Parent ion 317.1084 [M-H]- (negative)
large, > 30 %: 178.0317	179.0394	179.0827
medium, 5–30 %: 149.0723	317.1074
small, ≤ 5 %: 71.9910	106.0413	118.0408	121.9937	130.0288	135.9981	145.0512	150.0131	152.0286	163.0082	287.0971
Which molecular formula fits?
C15H18N4O2S
Molecular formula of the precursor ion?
C15H17N4O2S-
For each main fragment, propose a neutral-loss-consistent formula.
179.0394 C7H7N4S-, 178.0317 C9H8NOS-, 163.0082 C6H3N4S-
What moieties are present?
amide, pyrazole, thiazole
Molecular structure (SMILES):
Cn1cc(-c2csc(NC(=O)C3CC34CCOCC4)n2)cn1
Instrument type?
Bruker timsTOF Pro 2
Collision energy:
40 eV
Collision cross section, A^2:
183.2
